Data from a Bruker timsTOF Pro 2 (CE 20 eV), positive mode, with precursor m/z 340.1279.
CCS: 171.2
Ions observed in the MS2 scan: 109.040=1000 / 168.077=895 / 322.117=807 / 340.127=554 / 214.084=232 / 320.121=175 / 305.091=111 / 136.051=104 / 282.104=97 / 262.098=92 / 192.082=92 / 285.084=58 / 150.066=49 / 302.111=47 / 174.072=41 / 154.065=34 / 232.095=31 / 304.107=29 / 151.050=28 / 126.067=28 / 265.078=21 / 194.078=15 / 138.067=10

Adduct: [M+H]+
Formula: C16H16F3N3O2
Fragments: 322.117 C16H15F3N3O+; 320.121 C16H16F2N3O2+; 214.084 C11H11F3N+; 168.077 C7H10N3O2+; 109.040 C5H5N2O+
Smiles: Cc1cc(C(=O)N2CC(O)CC2c2ccccc2C(F)(F)F)[nH]n1
